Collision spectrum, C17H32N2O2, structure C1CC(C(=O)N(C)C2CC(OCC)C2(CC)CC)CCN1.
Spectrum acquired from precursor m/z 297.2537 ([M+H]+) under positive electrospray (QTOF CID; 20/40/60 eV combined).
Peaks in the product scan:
mass = 81.0708,84.0819,94.0660,109.1019,112.0765,140.1440,155.1437,186.1857,297.2539
I(rel) = 2.0,16.6,5.9,8.2,37.8,6.5,3.4,57.2,100.0
assignment = C6H9+,C5H10N+,C6H8N+,C8H13+,C6H10NO+,C9H18N+,C10H19O+,C11H24NO+,C17H33N2O2+
Ion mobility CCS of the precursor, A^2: 177.8
